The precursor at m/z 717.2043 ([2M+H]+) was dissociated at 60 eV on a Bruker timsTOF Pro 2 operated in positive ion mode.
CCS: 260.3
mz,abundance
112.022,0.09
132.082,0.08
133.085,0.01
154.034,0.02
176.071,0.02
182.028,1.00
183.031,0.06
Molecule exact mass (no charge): 358.0987
Which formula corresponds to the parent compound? C18H18N2O4S
Which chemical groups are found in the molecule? carboxylic acid, amide, benzene ring, thiophene
Name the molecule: 2-[5-(acetamidomethyl)thiophene-2-carbonyl]-1,2,3,4-tetrahydroisoquinoline-3-carboxylic acid
Resolved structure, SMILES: CC(=O)NCc1ccc(C(=O)N2Cc3ccccc3CC2C(=O)O)s1
